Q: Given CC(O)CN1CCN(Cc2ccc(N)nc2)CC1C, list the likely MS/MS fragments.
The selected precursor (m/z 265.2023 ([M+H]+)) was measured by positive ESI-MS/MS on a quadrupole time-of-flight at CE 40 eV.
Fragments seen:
159.150	17	C8H19N2O+
141.139	3	C8H17N2+
107.061	100	C6H7N2+
102.092	4	C5H12NO+
92.038	4	C5H4N2+
84.082	4	C5H10N+
80.050	9	C5H6N+
